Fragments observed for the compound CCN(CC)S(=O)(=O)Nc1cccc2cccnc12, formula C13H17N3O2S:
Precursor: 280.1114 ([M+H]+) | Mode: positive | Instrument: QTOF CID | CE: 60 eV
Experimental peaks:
116.050 <1.000>; 143.061 <0.249>; 89.040 <0.234>; 142.053 <0.142>; 74.098 <0.022>
CCS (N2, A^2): 158.6
